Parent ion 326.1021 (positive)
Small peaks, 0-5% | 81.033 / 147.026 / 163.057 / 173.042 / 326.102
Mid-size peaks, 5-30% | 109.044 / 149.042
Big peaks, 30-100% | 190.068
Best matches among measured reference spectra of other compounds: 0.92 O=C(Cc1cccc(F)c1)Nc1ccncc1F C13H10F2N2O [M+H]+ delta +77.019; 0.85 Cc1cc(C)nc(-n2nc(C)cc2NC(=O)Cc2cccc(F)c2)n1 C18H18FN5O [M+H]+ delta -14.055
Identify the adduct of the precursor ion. [M+H-H2O]+
Which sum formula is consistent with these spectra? C19H18FNO2S
Any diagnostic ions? 109.044 = fluorobenzyl
What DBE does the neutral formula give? 11
In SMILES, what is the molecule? CC(O)(CNC(=O)Cc1ccc(F)cc1)c1cc2ccccc2s1
Which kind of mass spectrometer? Orbitrap ID-X
Collision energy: NCE 30%
